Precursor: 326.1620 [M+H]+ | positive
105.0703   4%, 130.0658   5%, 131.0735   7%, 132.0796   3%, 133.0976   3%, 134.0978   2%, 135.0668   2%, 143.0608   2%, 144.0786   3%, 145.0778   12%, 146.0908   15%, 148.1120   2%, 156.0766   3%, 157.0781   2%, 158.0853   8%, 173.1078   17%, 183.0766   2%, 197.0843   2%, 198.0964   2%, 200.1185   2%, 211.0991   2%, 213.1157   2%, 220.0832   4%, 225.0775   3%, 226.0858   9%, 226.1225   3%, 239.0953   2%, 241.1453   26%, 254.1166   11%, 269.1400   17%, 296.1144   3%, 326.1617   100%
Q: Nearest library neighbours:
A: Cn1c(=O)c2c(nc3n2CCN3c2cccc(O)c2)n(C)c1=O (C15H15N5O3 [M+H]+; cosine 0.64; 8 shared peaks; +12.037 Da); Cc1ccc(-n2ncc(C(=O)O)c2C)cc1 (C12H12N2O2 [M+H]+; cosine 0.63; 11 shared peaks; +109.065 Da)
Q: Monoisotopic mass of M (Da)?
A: 325.1539
Q: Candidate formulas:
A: C17H19N5O2 (+2.6 ppm), C13H25ClFN3O3 (-6.5 ppm), C14H29ClNO3P (-8.1 ppm); 31 CHNOPSFCl formulas within 10 ppm
Q: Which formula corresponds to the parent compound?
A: C17H19N5O2
Q: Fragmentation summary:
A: 220.0832 C9H10N5O2+; 132.0796 C9H10N+; 131.0735 C9H9N+; 130.0658 C9H8N+; 105.0703 C8H9+
Q: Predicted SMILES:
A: Cc1ccc(N2CCn3c2nc2c3c(=O)n(C)c(=O)n2C)c(C)c1
Q: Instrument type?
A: Bruker timsTOF Pro 2
Q: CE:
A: stepped 20/40/60 eV
Q: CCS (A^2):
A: 179.3
